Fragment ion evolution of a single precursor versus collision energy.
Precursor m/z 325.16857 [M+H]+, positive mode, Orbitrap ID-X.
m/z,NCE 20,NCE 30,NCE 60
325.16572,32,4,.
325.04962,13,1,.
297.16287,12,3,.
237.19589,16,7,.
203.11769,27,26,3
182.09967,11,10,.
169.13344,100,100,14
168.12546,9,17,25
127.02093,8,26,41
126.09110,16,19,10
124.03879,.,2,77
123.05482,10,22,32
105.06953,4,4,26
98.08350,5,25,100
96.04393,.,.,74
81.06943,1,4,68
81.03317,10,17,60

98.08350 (C5H10N2+) becomes the base peak at high energy, while 169.13344 (C9H17N2O+) holds that role at low energy.
- Main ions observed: 169.13344 C9H17N2O+; 168.12546 C9H16N2O+; 126.09110 C7H12NO+; 123.05482 C6H7N2O+; 105.06953 C8H9+; 98.08350 C5H10N2+; 96.04393 C5H6NO+; 81.06943 C6H9+
- Give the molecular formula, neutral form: C15H24N4O2S
- Structure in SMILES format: CCCc1nnsc1C(=O)N1CCCN(C2CCOC2)CC1
